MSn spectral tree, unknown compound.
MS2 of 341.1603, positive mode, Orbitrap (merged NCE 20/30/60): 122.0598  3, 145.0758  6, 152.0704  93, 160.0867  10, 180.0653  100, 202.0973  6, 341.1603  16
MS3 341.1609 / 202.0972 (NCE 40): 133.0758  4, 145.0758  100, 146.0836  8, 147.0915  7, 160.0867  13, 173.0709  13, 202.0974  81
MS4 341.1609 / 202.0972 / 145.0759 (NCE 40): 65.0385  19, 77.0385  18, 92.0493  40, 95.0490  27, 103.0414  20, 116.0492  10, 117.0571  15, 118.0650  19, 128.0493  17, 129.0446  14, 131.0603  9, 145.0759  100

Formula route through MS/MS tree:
C18H21N4O3+, minus C7H9NO2 gives C11H12N3O+, minus C2H3NO gives C9H9N2+
Q: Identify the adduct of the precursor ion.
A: [M+H]+
Q: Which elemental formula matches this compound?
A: C18H20N4O3
Q: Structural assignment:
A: COc1cn(CC(=O)NCc2nc3ccccc3n2C)c(C)cc1=O
